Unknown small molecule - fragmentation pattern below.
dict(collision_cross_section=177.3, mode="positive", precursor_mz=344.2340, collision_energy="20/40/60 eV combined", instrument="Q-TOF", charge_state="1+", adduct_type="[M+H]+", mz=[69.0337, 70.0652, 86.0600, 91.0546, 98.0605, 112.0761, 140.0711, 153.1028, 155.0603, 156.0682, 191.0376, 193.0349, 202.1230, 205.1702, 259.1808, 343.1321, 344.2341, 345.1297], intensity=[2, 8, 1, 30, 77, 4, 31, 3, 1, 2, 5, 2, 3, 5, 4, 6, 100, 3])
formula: C20H29N3O2
smiles: CC1CN(Cc2ccccc2)CCCN1C(=O)CCN1CCCC1=O
